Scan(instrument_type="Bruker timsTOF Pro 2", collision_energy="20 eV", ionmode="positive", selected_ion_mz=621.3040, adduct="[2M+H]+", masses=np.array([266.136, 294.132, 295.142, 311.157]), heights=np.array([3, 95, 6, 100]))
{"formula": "C16H20F2N2O2"}
